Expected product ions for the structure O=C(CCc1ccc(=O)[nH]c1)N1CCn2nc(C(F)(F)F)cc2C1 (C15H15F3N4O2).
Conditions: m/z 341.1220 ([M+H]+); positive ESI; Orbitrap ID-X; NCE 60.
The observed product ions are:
51.023 9
53.002 9
53.038 9
79.018 95
80.049 15
94.065 7
95.049 5
104.049 8
108.044 100
109.052 11
110.040 15
122.060 15
124.056 31
125.034 18
150.054 8
150.066 23
167.043 7
168.077 38
